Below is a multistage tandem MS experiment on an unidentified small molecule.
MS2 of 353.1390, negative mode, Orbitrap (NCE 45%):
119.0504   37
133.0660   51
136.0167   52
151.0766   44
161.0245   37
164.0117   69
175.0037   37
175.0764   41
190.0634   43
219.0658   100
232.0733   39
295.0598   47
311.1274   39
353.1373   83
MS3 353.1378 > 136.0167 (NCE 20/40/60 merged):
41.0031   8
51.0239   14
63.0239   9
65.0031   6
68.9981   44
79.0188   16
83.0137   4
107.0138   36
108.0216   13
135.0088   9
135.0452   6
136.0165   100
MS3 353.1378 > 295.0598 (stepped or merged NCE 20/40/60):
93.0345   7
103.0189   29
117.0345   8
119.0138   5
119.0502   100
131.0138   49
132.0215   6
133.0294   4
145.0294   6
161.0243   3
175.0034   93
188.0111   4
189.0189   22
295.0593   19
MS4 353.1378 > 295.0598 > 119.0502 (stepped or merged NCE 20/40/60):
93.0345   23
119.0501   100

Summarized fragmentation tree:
C21H21O5- -(C14H17O2)-> C7H4O3-
C21H21O5- -(C4H10)-> C17H11O5- -(C9H4O4)-> C8H7O-
Note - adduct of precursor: [M-H]-
Elemental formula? C21H22O5
Structure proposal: COc1ccc(C2CC(=O)c3c(cc(O)c(CC=C(C)C)c3O)O2)cc1
Substance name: 5,7-dihydroxy-2-(4-methoxyphenyl)-6-(3-methylbut-2-enyl)-2,3-dihydrochromen-4-one
